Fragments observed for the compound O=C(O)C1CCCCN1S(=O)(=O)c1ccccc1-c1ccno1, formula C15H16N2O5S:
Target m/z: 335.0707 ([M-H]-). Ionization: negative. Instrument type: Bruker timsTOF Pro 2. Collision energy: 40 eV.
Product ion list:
144.0455  100 C9H6NO-;
102.0353  34;
126.0352  20 C9H4N-;
208.0077  16 C9H6NO3S-;
65.9994  12 C3NO-;
117.0350  9
Ion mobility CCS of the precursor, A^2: 173.3
